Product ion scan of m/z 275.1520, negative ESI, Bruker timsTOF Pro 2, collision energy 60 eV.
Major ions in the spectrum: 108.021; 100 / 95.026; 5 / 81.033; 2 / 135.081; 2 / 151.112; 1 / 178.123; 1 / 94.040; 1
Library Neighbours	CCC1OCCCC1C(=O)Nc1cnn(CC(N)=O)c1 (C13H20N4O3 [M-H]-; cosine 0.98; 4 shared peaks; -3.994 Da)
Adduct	[M-H]-
Neutral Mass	276.1586
Formula	C14H20N4O2
Fragments	108.021 C4H2N3O-; 95.026 C4H3N2O-
Rdbe	7
Name	2-{bicyclo[2.2.1]heptan-2-yl}-N-[1-(carbamoylmethyl)-1H-pyrazol-4-yl]acetamide
Smiles	NC(=O)Cn1cc(NC(=O)CC2CC3CCC2C3)cn1
